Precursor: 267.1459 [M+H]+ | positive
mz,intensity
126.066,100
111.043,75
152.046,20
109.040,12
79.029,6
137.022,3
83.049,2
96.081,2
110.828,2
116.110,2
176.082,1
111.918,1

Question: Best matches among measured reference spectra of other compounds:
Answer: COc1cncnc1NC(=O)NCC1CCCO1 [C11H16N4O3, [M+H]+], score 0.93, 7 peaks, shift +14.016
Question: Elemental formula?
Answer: C12H18N4O3
Question: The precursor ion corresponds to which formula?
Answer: C12H19N4O3+
Question: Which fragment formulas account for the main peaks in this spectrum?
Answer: 152.046 C6H6N3O2+, 126.066 C5H8N3O+, 111.043 C6H7O2+, 109.040 C5H5N2O+, 79.029 C4H3N2+
Question: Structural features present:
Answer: methoxy, urea, pyrimidine
Question: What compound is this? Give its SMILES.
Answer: COc1cncnc1NC(=O)NCC1(C)CCOC1
Question: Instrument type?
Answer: Bruker timsTOF Pro 2
Question: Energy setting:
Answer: 40 eV
Question: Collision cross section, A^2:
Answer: 212.4
